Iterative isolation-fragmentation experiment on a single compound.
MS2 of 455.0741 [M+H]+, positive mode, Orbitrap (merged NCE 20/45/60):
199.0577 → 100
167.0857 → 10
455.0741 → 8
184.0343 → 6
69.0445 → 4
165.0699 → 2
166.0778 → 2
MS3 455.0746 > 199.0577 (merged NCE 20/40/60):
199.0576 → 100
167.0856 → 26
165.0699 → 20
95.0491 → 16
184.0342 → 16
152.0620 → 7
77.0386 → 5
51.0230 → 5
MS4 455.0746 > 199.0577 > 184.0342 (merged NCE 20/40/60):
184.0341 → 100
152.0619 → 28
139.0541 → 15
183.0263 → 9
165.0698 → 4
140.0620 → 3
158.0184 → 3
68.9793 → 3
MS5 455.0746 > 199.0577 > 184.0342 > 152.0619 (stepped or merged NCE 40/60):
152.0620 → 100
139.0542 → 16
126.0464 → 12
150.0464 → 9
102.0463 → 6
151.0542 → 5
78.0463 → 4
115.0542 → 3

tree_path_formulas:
C24H21Cl2N2OS+ -(C11H10Cl2N2O)-> C13H11S+ -(CH3)-> C12H8S+ -(S)-> C12H8+
1. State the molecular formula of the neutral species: C24H20Cl2N2OS
2. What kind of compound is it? Organosulfur compounds > Thioethers > Aryl thioethers
3. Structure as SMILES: Clc1ccc(C(Cn2ccnc2)OCc2ccc(Sc3ccccc3)cc2)c(Cl)c1
4. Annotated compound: Fenticonazole
